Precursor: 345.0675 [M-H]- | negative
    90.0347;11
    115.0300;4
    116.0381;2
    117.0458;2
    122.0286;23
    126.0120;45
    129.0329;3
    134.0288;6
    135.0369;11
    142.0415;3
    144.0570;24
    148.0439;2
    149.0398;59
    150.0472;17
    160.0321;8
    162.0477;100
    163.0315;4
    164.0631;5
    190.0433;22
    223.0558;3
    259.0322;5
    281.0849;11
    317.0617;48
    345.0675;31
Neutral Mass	346.0745
Formula	C15H12ClFN6O
Smiles	O=C(CNc1cc(-n2cnnn2)ccc1F)Nc1ccccc1Cl
Instrument	Bruker timsTOF Pro 2
Collision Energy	stepped 20/40/60 eV
Ccs	179.5
